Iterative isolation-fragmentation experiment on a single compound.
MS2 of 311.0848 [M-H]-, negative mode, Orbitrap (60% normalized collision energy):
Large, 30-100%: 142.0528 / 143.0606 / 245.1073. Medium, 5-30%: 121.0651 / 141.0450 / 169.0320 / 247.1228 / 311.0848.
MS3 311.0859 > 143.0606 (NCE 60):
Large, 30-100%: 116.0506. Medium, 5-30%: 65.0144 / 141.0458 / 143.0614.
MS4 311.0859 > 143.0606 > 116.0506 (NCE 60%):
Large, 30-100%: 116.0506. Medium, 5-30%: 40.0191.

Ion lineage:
C17H15N2O2S- -(C8H8O2S)-> C9H7N2- -(CHN)-> C8H6N-
Candidate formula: C17H16N2O2S
Annotated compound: 3,4-dimethyl-N-(3-quinolinyl)benzenesulfonamide
Structure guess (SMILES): Cc1ccc(S(=O)(=O)Nc2cnc3ccccc3c2)cc1C
